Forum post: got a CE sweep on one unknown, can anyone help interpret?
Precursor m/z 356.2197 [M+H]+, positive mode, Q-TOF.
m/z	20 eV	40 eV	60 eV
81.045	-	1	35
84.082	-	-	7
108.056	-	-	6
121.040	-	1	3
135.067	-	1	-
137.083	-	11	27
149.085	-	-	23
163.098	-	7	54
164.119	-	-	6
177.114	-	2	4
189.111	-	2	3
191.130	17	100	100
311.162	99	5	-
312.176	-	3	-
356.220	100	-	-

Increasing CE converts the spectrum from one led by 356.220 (C18H26N7O+) to one led by 191.130 (C10H15N4+).
Propose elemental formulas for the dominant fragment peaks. 311.162 C16H19N6O+, 191.130 C10H15N4+, 137.083 C6H9N4+, 81.045 C4H5N2+. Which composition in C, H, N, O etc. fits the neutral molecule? C18H25N7O. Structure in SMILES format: CNc1cc(N2CCCC2CNc2ccc(C(=O)N(C)C)cn2)ncn1.
